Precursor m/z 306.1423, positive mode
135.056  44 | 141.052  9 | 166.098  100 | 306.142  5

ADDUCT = [M+H]+
FORMULA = C16H17F2N3O
SMILES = CC(c1cc(F)ccc1F)N(C)C(=O)c1cn2c(n1)CCC2
NAME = N-[1-(2,5-difluorophenyl)ethyl]-N-methyl-5H,6H,7H-pyrrolo[1,2-a]imidazole-2-carboxamide
INSTRUMENT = Bruker timsTOF Pro 2
COLLISION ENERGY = 20 eV
CCS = 169.9
